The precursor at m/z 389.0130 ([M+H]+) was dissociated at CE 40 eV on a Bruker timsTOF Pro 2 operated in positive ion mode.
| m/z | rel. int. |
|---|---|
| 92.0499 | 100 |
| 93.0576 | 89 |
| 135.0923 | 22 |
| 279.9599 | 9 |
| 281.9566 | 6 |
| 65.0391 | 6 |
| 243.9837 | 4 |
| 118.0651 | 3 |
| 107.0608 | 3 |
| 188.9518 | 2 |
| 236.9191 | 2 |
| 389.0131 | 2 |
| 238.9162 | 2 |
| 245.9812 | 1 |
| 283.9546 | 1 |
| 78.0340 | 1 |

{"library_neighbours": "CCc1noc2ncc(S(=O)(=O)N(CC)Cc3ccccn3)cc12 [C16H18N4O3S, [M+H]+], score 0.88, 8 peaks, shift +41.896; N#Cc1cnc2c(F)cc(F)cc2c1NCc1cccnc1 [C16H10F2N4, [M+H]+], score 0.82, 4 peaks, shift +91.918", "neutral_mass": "388.0051", "formula": "C15H14Cl2N2O4S", "fragments": "279.9599 C9H8Cl2NO3S+; 243.9837 C9H7ClNO3S+; 135.0923 C8H11N2+; 118.0651 C8H8N+; 93.0576 C6H7N+; 92.0499 C6H6N+", "smiles": "CCN(Cc1ccccn1)S(=O)(=O)c1cc(C(=O)O)c(Cl)cc1Cl", "name": "2,4-dichloro-5-{ethyl[(pyridin-2-yl)methyl]sulfamoyl}benzoic acid"}
